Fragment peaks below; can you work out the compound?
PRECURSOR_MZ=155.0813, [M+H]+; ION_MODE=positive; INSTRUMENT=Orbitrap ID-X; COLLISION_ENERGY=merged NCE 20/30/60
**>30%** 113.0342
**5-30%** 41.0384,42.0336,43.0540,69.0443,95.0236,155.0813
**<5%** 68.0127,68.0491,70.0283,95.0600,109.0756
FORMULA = C7H10N2O2
SMILES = CC(C)n1cc(C(=O)O)cn1
